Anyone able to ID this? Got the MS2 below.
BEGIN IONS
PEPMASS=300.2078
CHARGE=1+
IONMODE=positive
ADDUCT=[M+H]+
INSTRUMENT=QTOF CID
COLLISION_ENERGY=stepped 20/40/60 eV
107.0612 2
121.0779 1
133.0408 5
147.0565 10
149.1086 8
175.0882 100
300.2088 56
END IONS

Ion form [M+H]+; neutral M computed as 300.2078 - 1.0073 = 299.2005.
Only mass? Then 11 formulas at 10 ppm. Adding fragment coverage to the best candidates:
C15H26FN3O2 -1.3 ppm, 9%
C18H25N3O +2.5 ppm, 99%
C8H23F2N9O +3.9 ppm, 8%
C11H22FN9 +7.7 ppm, 8%
C15H29N3OS -8.7 ppm, 8%
With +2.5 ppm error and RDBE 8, C18H25N3O fits the fragments better than the alternatives.
Explained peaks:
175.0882 C10H11N2O+, loss of C8H15N
149.1086 C9H13N2+, loss of C9H13NO
147.0565 C8H7N2O+, loss of C10H19N
133.0408 C7H5N2O+, loss of C11H21N
Possible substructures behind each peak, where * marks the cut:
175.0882 *C(=O)Nc1cnc2c(c1)CCCC2
149.1086 *Nc1cnc2c(c1)CCCC2
The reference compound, CC12CCCCC1CN2C(=O)Nc1cnc2c(c1)CCCC2, has the formula C18H25N3O.
